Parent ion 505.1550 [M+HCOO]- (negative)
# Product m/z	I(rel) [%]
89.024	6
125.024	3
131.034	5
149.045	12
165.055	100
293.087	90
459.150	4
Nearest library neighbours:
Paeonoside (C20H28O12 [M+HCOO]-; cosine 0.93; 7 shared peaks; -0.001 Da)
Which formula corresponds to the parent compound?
C20H28O12
Structural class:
Organic oxygen compounds / Organooxygen compounds
Groups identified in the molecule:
ketone; alcohol; methoxy; glycoside; benzene ring
Connectivity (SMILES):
COc1ccc(C(C)=O)c(OC2OC(COC3OCC(O)C(O)C3O)C(O)C(O)C2O)c1
What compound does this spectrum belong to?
Paeonolide
MS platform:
Orbitrap ID-X
Energy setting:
NCE 15%
